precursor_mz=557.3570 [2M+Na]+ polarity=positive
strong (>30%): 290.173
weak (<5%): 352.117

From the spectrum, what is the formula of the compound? C15H25NO3. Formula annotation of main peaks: 290.173 C15H25NNaO3+. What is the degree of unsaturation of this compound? 4. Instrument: Bruker timsTOF Pro 2. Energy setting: 40 eV. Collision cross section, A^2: 245.2.
